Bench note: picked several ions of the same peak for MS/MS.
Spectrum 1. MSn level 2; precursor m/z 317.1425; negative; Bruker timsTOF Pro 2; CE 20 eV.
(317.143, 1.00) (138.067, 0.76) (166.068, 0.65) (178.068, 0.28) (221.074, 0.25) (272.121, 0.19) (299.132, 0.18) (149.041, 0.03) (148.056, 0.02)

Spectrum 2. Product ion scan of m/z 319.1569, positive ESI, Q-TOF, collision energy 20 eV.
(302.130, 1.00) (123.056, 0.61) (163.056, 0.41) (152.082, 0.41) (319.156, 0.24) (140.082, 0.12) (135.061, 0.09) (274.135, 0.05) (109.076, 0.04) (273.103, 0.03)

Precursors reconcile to 318.1498 from 317.1425 as [M-H]-; 318.1496 from 319.1569 as [M+H]+.
Empirical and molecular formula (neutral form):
C16H19FN4O2
Assign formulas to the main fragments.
from the [M+H]+ precursor, 302.130 C16H17FN3O2+; 163.056 C10H8FO+; 152.082 C7H10N3O+; 140.082 C6H10N3O+; 123.056 C6H7N2O+
SMILES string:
Cc1cc(C(=O)NCC(Cc2ccc(F)cc2)C(N)=O)n(C)n1
